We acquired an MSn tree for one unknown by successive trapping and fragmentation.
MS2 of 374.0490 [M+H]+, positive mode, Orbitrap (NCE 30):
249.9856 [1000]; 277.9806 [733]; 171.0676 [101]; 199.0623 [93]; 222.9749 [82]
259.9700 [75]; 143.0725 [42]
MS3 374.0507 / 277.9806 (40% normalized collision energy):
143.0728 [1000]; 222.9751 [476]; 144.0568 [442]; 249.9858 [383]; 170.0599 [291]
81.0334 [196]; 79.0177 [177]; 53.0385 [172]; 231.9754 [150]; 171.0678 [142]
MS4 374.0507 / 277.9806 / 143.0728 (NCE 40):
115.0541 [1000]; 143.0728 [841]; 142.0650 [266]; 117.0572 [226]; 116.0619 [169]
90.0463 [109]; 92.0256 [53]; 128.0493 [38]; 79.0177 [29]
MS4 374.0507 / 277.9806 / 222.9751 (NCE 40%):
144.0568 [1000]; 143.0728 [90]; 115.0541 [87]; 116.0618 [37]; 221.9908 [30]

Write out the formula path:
C17H17BrN3O2+, minus C5H8N2 gives C12H9BrNO2+, minus C2BrO2 gives C10H9N+
C17H17BrN3O2+, minus C5H8N2 gives C12H9BrNO2+, minus C2HNO gives C10H8BrO+
{"formula": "C17H16BrN3O2", "smiles": "Cc1cc(C)n(Cc2ccc(C(=O)Nc3cccc(Br)c3)o2)n1", "name": "N-(3-bromophenyl)-5-[(3,5-dimethyl-1H-pyrazol-1-yl)methyl]-2-furamide"}
